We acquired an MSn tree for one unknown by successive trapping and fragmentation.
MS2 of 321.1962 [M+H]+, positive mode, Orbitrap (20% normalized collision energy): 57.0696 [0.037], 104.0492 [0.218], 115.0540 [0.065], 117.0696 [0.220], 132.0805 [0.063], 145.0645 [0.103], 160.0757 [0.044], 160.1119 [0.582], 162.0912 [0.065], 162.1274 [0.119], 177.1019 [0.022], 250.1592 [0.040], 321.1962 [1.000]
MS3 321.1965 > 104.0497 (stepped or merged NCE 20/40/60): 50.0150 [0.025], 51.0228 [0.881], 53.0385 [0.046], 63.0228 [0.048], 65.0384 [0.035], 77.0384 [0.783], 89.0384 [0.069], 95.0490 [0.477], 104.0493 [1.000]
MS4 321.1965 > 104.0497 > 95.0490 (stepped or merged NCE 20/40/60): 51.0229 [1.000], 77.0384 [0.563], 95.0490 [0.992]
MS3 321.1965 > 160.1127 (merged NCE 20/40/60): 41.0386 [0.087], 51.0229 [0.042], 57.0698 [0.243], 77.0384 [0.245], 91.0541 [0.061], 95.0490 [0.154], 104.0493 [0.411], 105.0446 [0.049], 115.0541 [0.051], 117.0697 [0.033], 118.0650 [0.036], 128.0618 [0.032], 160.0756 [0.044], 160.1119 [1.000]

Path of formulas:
C21H25N2O+ -(C14H19NO)-> C7H6N+
C21H25N2O+ -(C10H11NO)-> C11H14N+
Formula: C21H24N2O
Name: N'-(3-methyl-1-phenylbutylidene)-2-phenylcyclopropanecarbohydrazide
Smiles: C(C)(C)CC(=NNC(=O)C1CC1c1ccccc1)c1ccccc1
